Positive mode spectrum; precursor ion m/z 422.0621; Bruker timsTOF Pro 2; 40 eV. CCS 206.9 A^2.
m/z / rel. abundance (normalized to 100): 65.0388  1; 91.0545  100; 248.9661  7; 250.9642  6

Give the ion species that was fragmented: [M+H]+. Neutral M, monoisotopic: 421.0538. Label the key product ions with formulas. 248.9661 C10H6BrN2O+; 91.0545 C7H7+. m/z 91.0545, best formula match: C7H7+. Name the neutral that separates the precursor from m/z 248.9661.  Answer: C10H11N3. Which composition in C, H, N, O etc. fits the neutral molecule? C20H16BrN5O. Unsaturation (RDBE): 15. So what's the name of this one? N-(1-benzyl-1H-pyrazol-4-yl)-1-(4-bromophenyl)-1H-pyrazole-4-carboxamide. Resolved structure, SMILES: O=C(Nc1cnn(Cc2ccccc2)c1)c1cnn(-c2ccc(Br)cc2)c1.
